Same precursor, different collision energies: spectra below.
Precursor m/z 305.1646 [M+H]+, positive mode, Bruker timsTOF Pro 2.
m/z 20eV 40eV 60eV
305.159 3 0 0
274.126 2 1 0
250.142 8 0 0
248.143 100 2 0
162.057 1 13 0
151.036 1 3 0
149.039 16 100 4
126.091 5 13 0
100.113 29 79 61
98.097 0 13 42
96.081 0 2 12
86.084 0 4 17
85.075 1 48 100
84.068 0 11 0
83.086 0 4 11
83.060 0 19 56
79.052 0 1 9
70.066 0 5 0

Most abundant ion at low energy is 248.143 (C10H22N3O2S+); at high energy it is 85.075 (C4H9N2+).
Question: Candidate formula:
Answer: C12H24N4O3S
Question: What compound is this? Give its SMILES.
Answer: C(=O)(NC)N1CCN(S(=O)(=O)N2CCCCCC2)CC1
Question: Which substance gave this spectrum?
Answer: 4-(azepane-1-sulfonyl)-N-methylpiperazine-1-carboxamide
